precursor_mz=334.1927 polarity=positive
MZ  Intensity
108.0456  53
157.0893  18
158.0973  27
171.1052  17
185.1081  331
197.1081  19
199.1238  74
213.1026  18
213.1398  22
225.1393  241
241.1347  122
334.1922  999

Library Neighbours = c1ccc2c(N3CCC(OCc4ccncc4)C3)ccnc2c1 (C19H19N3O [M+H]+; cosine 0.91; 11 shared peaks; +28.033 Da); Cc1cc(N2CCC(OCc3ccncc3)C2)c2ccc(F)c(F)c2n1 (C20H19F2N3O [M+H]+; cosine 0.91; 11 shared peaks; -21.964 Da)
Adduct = [M+H]+
Neutral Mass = 333.1841
Formula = C21H23N3O
Precursor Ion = C21H24N3O+
Smiles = CCc1cc(N2CCC(OCc3ccncc3)C2)c2ccccc2n1
Instrument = Bruker timsTOF Pro 2
Collision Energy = 40 eV
